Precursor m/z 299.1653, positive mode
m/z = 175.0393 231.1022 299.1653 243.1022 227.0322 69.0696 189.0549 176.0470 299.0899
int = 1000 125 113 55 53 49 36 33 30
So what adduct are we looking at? [M+H]+
If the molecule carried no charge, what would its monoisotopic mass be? 298.1569
Top-ranked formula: C19H22O3
Molecular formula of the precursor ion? C19H23O3+
Class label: Prenol lipids / Terpene lactones
Report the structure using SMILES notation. CC(C)=CCCC(C)=CCc1cc2ccc(=O)oc2cc1O
What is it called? Ostruthin
Typical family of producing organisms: Apiaceae
Which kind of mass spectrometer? Orbitrap ID-X
Which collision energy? NCE 30
